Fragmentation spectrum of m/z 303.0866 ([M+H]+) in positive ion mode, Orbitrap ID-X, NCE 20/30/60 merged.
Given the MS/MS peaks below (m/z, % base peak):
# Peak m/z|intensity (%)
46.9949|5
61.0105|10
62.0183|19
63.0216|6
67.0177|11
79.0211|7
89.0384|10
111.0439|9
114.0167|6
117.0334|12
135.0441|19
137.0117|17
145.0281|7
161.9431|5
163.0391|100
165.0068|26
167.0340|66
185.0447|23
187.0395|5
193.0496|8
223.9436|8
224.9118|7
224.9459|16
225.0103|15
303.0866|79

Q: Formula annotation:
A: C16H14O6
Q: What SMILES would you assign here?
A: COc1cc(O)c2c(c1)OC(c1cc(O)cc(O)c1)CC2=O
Q: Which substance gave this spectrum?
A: Blumeatin
Q: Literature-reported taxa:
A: Vitex agnus-castus, Dodonaea viscosa
